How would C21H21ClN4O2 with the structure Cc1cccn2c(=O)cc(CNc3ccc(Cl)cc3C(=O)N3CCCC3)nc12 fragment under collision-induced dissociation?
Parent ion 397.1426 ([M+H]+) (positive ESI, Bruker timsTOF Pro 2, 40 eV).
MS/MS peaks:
326.070 <100>(C17H13ClN3O2+)  308.059 <7>(C17H11ClN3O+)  298.075 <13>(C16H13ClN3O+)  291.101 <6>  282.080 <4>(C16H13ClN3+)  280.064 <3>(C16H11ClN3+)  270.080 <6>(C15H13ClN3+)  263.106 <3>  262.098 <2>(C16H12N3O+)  173.072 <34>  154.006 <6>(C7H5ClNO+)  145.077 <6>(C9H9N2+)
